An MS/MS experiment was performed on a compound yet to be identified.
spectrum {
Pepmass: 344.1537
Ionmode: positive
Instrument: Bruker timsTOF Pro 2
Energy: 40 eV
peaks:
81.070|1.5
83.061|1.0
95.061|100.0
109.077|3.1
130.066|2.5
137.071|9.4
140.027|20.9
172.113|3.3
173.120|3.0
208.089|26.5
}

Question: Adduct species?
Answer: [M+H]+
Question: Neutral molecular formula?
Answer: C19H22ClN3O
Question: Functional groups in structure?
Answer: amide, benzene ring, pyrazole, aryl chloride
Question: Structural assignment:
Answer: Cn1cc(CCC(=O)N2CC3(CCCC3)c3cccc(Cl)c32)cn1
Question: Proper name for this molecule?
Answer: 1-{7'-chloro-1',2'-dihydrospiro[cyclopentane-1,3'-indol]-1'-yl}-3-(1-methyl-1H-pyrazol-4-yl)propan-1-one
